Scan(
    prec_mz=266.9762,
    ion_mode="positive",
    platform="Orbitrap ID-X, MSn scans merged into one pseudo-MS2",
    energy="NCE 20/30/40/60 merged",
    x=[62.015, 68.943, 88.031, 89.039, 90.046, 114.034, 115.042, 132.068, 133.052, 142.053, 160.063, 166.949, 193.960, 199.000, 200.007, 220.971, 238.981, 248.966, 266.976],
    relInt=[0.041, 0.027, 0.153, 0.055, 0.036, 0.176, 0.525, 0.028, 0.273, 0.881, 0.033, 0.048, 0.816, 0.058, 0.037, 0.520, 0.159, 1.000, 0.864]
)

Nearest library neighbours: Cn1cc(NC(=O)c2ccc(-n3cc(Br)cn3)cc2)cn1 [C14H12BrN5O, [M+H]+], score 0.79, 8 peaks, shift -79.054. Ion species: [M+H]+. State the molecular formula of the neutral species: C10H7BrN2O2. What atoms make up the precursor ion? C10H8BrN2O2+. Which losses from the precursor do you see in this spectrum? H2O (water) to 248.966; CH2O2 (formic acid (or H2O + CO)) to 220.971. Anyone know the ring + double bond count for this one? 8. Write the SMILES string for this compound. O=C(O)c1cccc(-n2cc(Br)cn2)c1.
